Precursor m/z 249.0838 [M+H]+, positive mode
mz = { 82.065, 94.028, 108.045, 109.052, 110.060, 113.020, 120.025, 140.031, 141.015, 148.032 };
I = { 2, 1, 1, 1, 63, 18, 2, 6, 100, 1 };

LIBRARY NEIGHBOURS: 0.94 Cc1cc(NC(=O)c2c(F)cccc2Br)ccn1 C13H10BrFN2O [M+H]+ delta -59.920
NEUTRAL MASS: 248.0761
FORMULA: C13H10F2N2O
SMILES: Cc1cnccc1NC(=O)c1c(F)cccc1F
INSTRUMENT: Bruker timsTOF Pro 2
COLLISION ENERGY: 40 eV
CCS: 151.2
